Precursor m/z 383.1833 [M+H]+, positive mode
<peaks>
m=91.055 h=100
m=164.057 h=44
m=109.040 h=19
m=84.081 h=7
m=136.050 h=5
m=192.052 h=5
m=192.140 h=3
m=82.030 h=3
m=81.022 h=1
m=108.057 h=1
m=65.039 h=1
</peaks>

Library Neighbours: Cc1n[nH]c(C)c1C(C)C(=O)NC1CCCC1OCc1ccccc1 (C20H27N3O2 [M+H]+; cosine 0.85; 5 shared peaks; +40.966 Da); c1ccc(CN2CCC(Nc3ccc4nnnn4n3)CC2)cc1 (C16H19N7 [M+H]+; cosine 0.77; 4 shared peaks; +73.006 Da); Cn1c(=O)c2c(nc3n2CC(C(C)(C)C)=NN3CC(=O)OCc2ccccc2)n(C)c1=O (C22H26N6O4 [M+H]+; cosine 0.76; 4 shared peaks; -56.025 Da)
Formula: C19H22N6O3
Smiles: Cn1ncc2c(=O)n(CC(=O)N3CCC(OCc4ccccc4)CC3)nnc21
Name: 3-{2-[4-(benzyloxy)piperidin-1-yl]-2-oxoethyl}-7-methyl-3H,4H,7H-pyrazolo[3,4-d][1,2,3]triazin-4-one
Instrument: Bruker timsTOF Pro 2
Collision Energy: 40 eV
Ccs: 187.9
